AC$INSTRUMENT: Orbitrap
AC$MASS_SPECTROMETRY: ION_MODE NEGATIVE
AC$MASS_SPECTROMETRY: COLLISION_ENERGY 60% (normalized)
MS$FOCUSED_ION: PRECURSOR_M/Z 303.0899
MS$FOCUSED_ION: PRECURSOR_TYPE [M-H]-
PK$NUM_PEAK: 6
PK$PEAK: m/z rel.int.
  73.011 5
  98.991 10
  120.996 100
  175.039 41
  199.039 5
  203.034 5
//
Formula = C13H20O6S
Precursor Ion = C13H19O6S-
Fragments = 120.996 C3H5O3S-
Class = Fatty acids and conjugates
Smiles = CC1CCC(=O)CC(SCC(O)C(=O)O)CCC(=O)O1
